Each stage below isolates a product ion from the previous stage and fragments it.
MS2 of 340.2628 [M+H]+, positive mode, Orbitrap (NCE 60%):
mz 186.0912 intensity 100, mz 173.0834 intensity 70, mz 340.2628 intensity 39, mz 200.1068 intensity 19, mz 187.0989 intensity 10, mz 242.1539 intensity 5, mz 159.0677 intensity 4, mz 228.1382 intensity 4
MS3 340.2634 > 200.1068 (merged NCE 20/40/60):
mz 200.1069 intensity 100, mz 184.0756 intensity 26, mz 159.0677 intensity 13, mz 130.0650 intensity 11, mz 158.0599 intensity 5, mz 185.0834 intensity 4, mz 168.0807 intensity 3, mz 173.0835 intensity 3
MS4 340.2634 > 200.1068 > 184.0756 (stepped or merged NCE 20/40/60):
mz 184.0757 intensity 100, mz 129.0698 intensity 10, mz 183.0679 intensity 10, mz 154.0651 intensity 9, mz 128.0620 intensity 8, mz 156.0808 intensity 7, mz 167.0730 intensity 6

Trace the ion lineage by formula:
C23H34NO+ -(C10H20)-> C13H14NO+ -(CH4)-> C12H10NO+
{"formula": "C23H33NO", "class": "Quinolines and derivatives", "smiles": "CCCCC=CCCCCCCCc1cc(=O)c2ccccc2n1C", "name": "Evocarpine", "main_genus": "Tetradium"}
